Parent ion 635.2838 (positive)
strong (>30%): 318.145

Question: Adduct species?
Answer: [2M+H]+
Question: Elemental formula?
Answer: C16H19N3O4
Question: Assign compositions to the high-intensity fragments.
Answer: 318.145 C16H20N3O4+
Question: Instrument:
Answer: Bruker timsTOF Pro 2
Question: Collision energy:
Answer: 20 eV
Question: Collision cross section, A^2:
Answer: 241.5
